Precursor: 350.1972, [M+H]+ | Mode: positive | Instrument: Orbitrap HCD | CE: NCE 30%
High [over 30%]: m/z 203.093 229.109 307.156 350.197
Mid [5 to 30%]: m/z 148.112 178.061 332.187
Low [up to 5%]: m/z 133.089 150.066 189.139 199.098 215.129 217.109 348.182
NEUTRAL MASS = 349.1903
CANDIDATE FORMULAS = C20H23N5O (-1.0 ppm), C15H23F4N5 (+2.8 ppm), C17H32FNOS2 (-2.9 ppm); 13 CHNOPSFCl formulas within 5 ppm
FORMULA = C20H23N5O
SMILES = Cc1ccc(C)c(N2CCN(C(=O)c3cc(C)n4nccc4n3)CC2)c1
NAME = 1-(2,5-DIMETHYLPHENYL)-4-{7-METHYLPYRAZOLO[1,5-A]PYRIMIDINE-5-CARBONYL}PIPERAZINE
